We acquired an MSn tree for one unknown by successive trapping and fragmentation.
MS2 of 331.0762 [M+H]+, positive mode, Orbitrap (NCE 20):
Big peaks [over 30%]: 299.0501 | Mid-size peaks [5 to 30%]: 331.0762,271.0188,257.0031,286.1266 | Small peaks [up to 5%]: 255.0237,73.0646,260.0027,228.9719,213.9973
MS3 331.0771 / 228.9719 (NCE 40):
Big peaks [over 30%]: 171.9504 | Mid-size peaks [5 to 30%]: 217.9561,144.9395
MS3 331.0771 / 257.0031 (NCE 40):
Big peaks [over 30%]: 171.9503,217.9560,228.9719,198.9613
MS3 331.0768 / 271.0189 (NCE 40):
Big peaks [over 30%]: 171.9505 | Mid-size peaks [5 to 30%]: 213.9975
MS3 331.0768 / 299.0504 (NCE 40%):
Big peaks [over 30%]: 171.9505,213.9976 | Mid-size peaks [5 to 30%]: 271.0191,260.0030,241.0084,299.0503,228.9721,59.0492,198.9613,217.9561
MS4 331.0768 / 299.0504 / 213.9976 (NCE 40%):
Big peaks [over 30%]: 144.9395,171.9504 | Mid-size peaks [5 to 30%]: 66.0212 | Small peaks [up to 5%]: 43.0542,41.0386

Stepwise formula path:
C12H20BrN4O2+, minus C6H14O gives C6H6BrN4O+
C12H20BrN4O2+, minus C4H10O gives C8H10BrN4O+
C12H20BrN4O2+, minus C3H8O gives C9H12BrN4O+
C12H20BrN4O2+, minus CH4O gives C11H16BrN4O+, minus C4H7NO gives C7H9BrN3+
What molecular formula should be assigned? C12H19BrN4O2. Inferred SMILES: COCCCNC(=O)c1nc(NC(C)C)ncc1Br.
